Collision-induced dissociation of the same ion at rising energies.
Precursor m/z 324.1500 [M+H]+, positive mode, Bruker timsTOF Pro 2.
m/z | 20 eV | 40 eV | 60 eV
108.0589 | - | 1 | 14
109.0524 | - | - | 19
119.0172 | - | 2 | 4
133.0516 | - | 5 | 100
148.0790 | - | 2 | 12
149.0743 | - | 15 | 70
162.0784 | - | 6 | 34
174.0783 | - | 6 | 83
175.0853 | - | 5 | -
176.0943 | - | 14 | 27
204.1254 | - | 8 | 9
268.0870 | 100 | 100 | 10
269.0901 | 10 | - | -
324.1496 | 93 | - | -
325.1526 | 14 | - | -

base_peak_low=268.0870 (C10H14N5O2S+); base_peak_high=133.0516 (C6H5N4+)
- MS2 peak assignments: 268.0870 C10H14N5O2S+, 176.0943 C8H10N5+, 174.0783 C8H8N5+, 162.0784 C7H8N5+, 133.0516 C6H5N4+
- Identify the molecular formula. C14H21N5O2S
- Give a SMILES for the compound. Cc1nc(N2CCS(=O)(=O)CC2)c2cnn(C(C)(C)C)c2n1
- Name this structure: 4-{1-tert-butyl-6-methyl-1H-pyrazolo[3,4-d]pyrimidin-4-yl}-1lambda6-thiomorpholine-1,1-dione
